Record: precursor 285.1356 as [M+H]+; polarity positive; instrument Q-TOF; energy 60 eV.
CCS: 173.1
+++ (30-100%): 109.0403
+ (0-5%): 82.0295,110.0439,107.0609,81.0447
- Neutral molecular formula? C15H16N4O2
- Moieties: amide; benzene ring; pyrazole
- SMILES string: C1CC1C(=O)Nc1ccc(NC(=O)c2cnn(C)c2)cc1
